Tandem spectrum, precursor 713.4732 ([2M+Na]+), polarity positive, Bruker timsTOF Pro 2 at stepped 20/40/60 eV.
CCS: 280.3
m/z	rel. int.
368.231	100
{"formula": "C20H31N3O2"}
